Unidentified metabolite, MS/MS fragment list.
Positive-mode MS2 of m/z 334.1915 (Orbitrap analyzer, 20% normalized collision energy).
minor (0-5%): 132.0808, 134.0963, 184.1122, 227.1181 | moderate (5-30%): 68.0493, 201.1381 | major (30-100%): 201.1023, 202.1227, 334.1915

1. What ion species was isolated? [M+H]+
2. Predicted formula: C21H23N3O
3. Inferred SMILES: Cc1ccccc1NC(=O)NCC#CCN1CCc2ccccc2C1
